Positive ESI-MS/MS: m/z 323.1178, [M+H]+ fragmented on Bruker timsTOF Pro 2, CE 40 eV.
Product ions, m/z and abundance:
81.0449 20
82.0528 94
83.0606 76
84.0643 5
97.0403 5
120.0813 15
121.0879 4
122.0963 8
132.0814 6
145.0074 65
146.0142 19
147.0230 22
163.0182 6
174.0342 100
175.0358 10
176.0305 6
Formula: C14H18N4O3S
Smiles: CCc1ccc(NC(=O)CNS(=O)(=O)c2cn(C)cn2)cc1
